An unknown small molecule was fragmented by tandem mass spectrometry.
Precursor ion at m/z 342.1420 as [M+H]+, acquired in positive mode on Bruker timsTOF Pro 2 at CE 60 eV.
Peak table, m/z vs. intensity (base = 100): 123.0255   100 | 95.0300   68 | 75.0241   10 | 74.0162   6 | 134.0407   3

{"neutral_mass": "341.1340", "formula": "C19H17F2N3O", "smiles": "N#Cc1ccc(F)cc1CN1CCN(C(=O)c2ccccc2F)CC1"}
